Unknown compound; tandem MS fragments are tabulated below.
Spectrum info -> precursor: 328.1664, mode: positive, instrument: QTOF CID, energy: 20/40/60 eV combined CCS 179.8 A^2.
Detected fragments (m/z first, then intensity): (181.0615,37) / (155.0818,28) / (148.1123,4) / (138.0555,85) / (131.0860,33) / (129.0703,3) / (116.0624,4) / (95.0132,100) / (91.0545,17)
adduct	[M+H]+
neutral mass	327.1583
precursor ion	C18H22N3O3+
diagnostic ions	91.0545 = benzyl/tropylium
formula	C18H21N3O3
rdbe	10
groups	amide; urea; benzene ring; furan
smiles	O=C(NCCNC(=O)c1ccco1)NCC1CC1c1ccccc1
